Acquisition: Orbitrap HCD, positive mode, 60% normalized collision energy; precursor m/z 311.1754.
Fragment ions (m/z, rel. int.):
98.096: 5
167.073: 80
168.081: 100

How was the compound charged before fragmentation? [M+H]+. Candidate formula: C19H22N2O2. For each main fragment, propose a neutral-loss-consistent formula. 168.081 C12H10N+; 167.073 C12H9N+; 98.096 C6H12N+. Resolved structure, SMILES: C1CC(O)CN(C(=O)c2nc3ccccc3cc2C2CC2)C1C. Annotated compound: rac-(3R,6R)-1-(3-cyclopropylquinoline-2-carbonyl)-6-methylpiperidin-3-ol.
